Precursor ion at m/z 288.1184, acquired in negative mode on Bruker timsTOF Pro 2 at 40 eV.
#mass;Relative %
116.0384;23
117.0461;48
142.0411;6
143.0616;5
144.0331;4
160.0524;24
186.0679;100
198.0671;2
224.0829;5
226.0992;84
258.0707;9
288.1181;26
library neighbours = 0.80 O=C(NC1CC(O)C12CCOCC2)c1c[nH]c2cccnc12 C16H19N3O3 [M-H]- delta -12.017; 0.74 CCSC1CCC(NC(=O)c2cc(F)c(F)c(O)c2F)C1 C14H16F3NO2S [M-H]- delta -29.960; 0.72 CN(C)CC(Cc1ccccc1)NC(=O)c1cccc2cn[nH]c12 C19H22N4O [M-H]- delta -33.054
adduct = [M-H]-
candidate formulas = C10H22F2NO4P (+0.8 ppm), C7H21ClFN7S (+1.7 ppm), C15H19N3OS (+2.7 ppm), C7H18ClF2N7O (+9.5 ppm); 27 CHNOPSFCl formulas within 10 ppm
formula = C15H19N3OS
fragments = 226.0992 C13H12N3O-, 186.0679 C10H8N3O-, 117.0461 C7H5N2-
smiles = CCSC1CCC(NC(=O)c2ccc3[nH]cnc3c2)C1
